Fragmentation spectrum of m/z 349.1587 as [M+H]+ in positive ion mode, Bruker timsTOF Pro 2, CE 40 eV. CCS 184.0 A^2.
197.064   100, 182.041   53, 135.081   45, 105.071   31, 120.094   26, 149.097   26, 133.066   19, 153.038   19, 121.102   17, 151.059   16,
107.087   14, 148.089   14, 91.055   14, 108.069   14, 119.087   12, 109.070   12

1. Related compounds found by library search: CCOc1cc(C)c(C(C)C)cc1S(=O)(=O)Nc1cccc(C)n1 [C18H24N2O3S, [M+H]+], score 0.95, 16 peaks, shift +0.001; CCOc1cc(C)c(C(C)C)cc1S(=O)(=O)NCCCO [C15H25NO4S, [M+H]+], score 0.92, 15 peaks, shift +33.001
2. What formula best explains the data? C18H24N2O3S
3. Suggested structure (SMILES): CCOc1cc(C)c(C(C)C)cc1S(=O)(=O)Nc1ncccc1C
